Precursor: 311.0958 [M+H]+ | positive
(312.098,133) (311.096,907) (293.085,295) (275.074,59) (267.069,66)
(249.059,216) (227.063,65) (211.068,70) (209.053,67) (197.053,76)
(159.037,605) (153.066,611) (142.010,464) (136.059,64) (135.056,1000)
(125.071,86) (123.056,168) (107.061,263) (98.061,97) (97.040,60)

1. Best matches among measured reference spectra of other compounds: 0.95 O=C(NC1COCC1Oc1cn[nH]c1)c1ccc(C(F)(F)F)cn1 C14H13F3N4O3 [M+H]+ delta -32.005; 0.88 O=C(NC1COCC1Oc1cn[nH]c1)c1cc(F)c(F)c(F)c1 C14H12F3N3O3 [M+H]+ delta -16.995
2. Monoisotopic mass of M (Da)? 310.0877
3. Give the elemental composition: C13H12F2N4O3
4. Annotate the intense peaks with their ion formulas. 159.037 C6H5F2N2O+; 153.066 C7H9N2O2+; 135.056 C7H7N2O+
5. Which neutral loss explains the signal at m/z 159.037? C7H8N2O2
6. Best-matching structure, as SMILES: C(=O)(NC1COCC1Oc1cn[nH]c1)c1ncc(F)cc1F
7. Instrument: Bruker timsTOF Pro 2
8. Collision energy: 20 eV
9. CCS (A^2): 165.1
